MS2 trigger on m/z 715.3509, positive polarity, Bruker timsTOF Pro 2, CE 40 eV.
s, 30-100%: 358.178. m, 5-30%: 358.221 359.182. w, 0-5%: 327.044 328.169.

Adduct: [2M+H]+
Neutral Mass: 357.1713
Formula: C17H20FN7O
Fragments: 358.178 C17H21FN7O+
